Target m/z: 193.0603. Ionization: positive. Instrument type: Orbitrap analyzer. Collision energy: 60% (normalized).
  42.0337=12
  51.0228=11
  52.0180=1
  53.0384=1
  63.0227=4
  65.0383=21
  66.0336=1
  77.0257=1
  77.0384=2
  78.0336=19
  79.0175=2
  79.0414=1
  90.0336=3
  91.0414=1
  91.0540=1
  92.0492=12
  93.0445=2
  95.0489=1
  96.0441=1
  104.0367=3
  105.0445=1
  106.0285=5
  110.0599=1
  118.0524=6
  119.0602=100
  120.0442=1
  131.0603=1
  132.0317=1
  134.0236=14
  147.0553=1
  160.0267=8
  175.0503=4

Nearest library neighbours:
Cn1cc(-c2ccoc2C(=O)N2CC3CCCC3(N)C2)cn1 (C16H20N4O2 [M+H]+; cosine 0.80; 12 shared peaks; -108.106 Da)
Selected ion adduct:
[M+H]+
Monoisotopic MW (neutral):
192.0535
Give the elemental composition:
C9H8N2O3
Which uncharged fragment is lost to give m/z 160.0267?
CH5O
SMILES:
c1cc(-c2cnn(C)c2)c(C(=O)O)o1
